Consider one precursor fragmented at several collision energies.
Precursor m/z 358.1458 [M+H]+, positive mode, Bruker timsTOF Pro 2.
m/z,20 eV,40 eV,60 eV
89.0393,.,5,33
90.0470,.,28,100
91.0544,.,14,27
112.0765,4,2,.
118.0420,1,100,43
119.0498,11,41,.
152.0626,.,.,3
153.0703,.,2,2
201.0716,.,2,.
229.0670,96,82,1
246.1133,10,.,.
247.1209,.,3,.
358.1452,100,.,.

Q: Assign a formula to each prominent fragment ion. 229.0670 C14H10FO2+; 91.0544 C7H7+. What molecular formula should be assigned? C20H20FNO4. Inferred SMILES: O=C(O)C1CCN(C(=O)c2cccc(COc3cccc(F)c3)c2)CC1.
